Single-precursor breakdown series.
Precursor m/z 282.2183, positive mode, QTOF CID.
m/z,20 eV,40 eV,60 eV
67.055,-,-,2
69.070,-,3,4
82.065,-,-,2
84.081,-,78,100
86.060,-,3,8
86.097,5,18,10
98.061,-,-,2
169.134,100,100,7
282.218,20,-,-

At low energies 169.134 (C9H17N2O+) dominates the spectrum; 84.081 (C5H10N+) does so at high energies.
- Which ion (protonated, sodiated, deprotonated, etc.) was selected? [M+H]+
- Fragment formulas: 169.134 C9H17N2O+, 86.097 C5H12N+, 84.081 C5H10N+
- Assigned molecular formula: C15H27N3O2
- Proposed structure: CCC(C)C(N)C(=O)N1CCCC(N2CCCC2=O)C1
